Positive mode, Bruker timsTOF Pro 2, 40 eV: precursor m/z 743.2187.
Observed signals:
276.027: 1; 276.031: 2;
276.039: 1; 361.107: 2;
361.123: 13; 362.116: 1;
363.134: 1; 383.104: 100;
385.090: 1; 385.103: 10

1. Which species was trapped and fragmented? [2M+Na]+
2. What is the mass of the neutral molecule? 360.1144
3. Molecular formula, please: C18H20N2O4S
4. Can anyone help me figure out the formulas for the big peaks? 383.104 C18H20N2NaO4S+
5. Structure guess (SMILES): O=C(c1ccco1)N1CCc2cc(S(=O)(=O)N3CCCCC3)ccc21
